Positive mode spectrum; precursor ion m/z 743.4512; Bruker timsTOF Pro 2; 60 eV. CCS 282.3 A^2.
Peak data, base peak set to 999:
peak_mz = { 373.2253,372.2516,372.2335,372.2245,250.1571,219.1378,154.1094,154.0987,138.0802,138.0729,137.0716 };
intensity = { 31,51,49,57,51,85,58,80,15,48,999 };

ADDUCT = [2M+H]+
FORMULA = C21H29N3O3
GROUPS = amide; benzene ring; pyrazole
NAME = N-{[4-(4-ethoxyphenyl)oxan-4-yl]methyl}-3-ethyl-1-methyl-1H-pyrazole-4-carboxamide
SMILES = C1CC(CNC(=O)c2cn(C)nc2CC)(c2ccc(OCC)cc2)CCO1
